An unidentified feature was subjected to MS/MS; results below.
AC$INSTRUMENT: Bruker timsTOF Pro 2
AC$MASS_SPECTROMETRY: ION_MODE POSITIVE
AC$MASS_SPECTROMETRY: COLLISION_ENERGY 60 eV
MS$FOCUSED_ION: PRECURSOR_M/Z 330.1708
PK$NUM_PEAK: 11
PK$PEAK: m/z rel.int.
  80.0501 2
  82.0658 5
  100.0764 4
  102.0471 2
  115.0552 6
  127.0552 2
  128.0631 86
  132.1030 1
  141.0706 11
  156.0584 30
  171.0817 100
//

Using [M+H]+, the arithmetic 330.1708 - 1.0073 gives 329.1635 Da for M.
Mass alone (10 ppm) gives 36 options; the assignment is C19H23NO4, error +2.5 ppm, RDBE 9.
Assign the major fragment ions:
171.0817 C12H11O+, loss of C7H13NO3
156.0584 C11H8O+, loss of C8H16NO3
141.0706 C11H9+, loss of C8H15NO4
128.0631 C10H8+, loss of C9H16NO4
115.0552 C9H7+, loss of C10H17NO4
100.0764 C5H10NO+, loss of C14H14O3
82.0658 C5H8N+, loss of C14H16O4
Interpreted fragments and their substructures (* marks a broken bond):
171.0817 *Cc1cccc2ccc(OC)cc12
156.0584 *c1cccc2ccc(OC)cc12
141.0706 *Cc1cccc2ccc(*)cc12
128.0631 *c1ccc2cccc(*)c2c1
Spectrum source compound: COc1ccc2cccc(CC(=O)N3CC(OC)CC3CO)c2c1, C19H23NO4.
Record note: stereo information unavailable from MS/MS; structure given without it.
